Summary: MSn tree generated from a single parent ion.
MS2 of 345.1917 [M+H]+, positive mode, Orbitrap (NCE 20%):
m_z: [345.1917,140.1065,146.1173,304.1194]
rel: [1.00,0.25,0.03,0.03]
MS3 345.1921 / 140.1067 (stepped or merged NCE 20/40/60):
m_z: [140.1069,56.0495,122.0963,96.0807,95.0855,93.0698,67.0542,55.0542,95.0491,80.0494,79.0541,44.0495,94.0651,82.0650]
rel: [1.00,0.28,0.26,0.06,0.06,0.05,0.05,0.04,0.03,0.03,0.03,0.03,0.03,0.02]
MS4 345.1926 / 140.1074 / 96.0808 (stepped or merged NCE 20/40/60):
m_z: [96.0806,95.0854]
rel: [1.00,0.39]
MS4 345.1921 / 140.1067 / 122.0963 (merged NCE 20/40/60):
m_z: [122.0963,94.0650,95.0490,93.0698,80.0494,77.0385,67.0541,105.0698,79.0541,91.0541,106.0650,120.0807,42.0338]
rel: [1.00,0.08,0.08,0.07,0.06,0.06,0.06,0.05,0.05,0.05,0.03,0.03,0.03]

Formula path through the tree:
C18H25N4O3+, minus C10H11N3O2 gives C8H14NO+, minus C2H4O gives C6H10N+
C18H25N4O3+, minus C10H11N3O2 gives C8H14NO+, minus H2O gives C8H12N+
Q: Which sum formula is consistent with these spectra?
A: C18H24N4O3
Q: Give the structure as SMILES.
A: CC1(c2cccc(NC(=O)CCC3CCNCC3)c2)NC(=O)NC1=O
